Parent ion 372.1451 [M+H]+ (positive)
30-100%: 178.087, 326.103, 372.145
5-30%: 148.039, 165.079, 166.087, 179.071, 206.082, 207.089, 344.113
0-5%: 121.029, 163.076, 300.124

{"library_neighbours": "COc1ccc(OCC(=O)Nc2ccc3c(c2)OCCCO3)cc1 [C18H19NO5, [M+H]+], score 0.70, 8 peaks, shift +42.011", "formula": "C20H21NO6", "rdbe": "11", "name": "ethyl 4-{[(3,4-dihydro-2H-1,5-benzodioxepin-7-yl)carbamoyl]methoxy}benzoate", "smiles": "CCOC(=O)c1ccc(OCC(=O)Nc2ccc3c(c2)OCCCO3)cc1", "instrument": "Bruker timsTOF Pro 2", "collision_energy": "20 eV", "ccs": "201.3"}
